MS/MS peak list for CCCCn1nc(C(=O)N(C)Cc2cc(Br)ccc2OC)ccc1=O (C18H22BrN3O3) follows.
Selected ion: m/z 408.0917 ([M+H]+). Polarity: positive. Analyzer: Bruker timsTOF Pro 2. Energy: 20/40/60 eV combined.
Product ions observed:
89.039 15
90.047 35
92.062 21
168.965 86
198.976 100
408.093 99
CCS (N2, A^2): 183.9
